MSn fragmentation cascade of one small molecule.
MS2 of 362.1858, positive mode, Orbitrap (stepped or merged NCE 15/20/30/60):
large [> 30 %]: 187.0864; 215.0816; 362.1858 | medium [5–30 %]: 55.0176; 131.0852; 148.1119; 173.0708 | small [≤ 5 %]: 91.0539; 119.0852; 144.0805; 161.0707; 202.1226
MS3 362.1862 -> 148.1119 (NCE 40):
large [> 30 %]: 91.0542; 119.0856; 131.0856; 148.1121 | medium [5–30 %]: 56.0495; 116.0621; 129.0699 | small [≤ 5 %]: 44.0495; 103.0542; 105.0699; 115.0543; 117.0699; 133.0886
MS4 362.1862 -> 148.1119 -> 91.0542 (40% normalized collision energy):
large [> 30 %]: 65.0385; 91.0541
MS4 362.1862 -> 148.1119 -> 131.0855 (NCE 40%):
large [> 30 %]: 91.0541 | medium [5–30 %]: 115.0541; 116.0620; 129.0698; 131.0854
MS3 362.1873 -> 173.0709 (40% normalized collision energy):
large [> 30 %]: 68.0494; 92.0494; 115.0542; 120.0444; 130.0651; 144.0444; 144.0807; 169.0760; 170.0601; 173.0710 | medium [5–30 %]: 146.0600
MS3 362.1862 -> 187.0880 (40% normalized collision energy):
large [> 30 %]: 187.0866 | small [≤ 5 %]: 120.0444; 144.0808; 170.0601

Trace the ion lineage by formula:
C22H24N3O2+ -(C12H10N2O2)-> C10H14N+ -(C3H7N)-> C7H7+
C22H24N3O2+ -(C12H10N2O2)-> C10H14N+ -(H3N)-> C10H11+
C22H24N3O2+ -(C12H15NO)-> C10H9N2O+
C22H24N3O2+ -(C11H13NO)-> C11H11N2O+
1. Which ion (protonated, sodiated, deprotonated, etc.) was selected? [M+H]+
2. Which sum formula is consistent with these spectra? C22H23N3O2
3. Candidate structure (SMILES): CC1CN(C(=O)CCCc2nc3ccccc3c(=O)[nH]2)Cc2ccccc21
